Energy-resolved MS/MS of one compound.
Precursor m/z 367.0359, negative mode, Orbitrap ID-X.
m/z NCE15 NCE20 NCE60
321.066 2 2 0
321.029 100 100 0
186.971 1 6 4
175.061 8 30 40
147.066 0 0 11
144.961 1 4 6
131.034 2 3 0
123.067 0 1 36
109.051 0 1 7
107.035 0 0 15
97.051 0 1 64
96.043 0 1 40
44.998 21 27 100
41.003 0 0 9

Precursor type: [M+HCOO]-. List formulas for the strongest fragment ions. 321.029 C14H11Cl2N4O-; 175.061 C8H7N4O-; 147.066 C7H7N4-; 97.051 C3H5N4-; 96.043 C3H4N4-. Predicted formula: C14H12Cl2N4O. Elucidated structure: Cc1nc(NCc2ccc(-c3cc(Cl)cc(Cl)c3)o2)n[nH]1.
